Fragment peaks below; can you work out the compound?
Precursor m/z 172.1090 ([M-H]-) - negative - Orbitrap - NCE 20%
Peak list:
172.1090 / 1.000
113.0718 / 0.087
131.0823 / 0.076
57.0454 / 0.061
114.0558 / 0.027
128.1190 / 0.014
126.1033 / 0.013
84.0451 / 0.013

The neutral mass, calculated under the [M-H]- assumption, is 172.1090 + 1.0073 = 173.1163 Da.
One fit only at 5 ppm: C7H15N3O2 (error -0.9 ppm, ring plus double bond equivalents 2).
Subformula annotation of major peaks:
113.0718 C5H9N2O-, loss of C2H5NO
57.0454 C2H5N2-, loss of C5H9NO2
Which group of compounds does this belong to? Amino acids, peptides, and analogues
Our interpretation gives N5-(1-Iminoethyl)ornithine (C7H15N3O2): CC(N)=NCCCC(N)C(=O)O
